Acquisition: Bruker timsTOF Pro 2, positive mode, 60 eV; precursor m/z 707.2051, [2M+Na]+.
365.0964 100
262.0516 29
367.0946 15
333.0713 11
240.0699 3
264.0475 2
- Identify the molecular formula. C15H22N2O3S2
- Identify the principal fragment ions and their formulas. 365.0964 C15H22N2NaO3S2+, 262.0516 C11H13NNaO3S+
- Which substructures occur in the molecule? ester; methoxy; urea; thioether; thiophene
- Structure, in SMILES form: COC(=O)c1cc(C(C)(C)C)sc1NC(=O)N1CCSCC1
